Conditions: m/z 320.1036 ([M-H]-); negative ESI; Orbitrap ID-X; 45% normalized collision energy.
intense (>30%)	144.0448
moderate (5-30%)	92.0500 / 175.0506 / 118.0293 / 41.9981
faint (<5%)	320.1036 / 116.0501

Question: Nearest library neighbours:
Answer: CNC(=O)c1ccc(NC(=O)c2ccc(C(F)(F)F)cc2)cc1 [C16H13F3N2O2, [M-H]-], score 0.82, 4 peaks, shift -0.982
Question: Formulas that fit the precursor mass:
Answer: C10H19N5O5S (+0.6 ppm), C14H19F3NO2P (+1.0 ppm), C8H21F2N5O2S2 (+1.3 ppm), C18H15N3O3 (-1.4 ppm); 24 CHNOPSFCl formulas within 5 ppm
Question: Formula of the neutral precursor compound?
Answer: C18H15N3O3
Question: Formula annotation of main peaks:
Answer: 175.0506 C9H7N2O2-; 144.0448 C9H6NO-; 118.0293 C7H4NO-; 116.0501 C8H6N-; 92.0500 C6H6N-; 41.9981 CNO-
Question: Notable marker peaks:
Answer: 41.9981 = cyanate
Question: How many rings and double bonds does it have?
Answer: 13
Question: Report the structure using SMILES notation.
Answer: c12ccccc1[nH]c(=O)c(C(=O)Nc1cccc(C(=O)NC)c1)c2
